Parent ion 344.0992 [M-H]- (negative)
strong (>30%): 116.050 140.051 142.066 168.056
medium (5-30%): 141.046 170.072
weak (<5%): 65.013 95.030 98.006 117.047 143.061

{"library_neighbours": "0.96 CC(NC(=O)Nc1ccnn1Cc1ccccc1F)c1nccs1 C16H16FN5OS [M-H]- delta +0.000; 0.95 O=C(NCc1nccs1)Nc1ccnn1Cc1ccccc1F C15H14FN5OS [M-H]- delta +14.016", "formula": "C16H16FN5OS", "precursor_ion": "C16H15FN5OS-", "smiles": "Cc1csc(CNC(=O)Nc2ccnn2Cc2ccccc2F)n1", "instrument": "Bruker timsTOF Pro 2", "collision_energy": "60 eV", "ccs": "181.9"}
